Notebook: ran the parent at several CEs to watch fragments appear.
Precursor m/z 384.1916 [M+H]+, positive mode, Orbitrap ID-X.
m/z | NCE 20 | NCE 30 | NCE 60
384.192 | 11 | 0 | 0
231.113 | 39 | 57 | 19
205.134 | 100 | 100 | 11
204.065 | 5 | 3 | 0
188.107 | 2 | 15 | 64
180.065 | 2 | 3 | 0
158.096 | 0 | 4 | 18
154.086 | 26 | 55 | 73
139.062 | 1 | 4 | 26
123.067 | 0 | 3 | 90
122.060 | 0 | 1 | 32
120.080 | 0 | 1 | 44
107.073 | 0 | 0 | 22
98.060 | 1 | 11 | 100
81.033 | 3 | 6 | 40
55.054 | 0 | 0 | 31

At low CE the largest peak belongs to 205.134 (C12H17N2O+); by high CE, 98.060 (C5H8NO+) is largest.
{"formula": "C21H25N3O4", "smiles": "c1(NC(=O)NCC2CC(=O)N(c3ccc(C)cc3)C2)ccc(OC)c(OC)c1"}
